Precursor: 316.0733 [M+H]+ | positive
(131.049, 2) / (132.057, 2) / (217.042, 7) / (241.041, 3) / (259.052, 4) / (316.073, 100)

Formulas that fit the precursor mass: C17H14ClNO3 (-0.6 ppm), C12H15Cl2N5O (+2.1 ppm), C10H11ClFN7O2 (+4.3 ppm); 32 CHNOPSFCl formulas within 5 ppm. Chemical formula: C17H14ClNO3. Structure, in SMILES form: C1(O)=C(c2ccccc2Oc2ccc(Cl)cc2)C(=O)N(C)C1. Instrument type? Orbitrap ID-X. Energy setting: 20% (normalized).
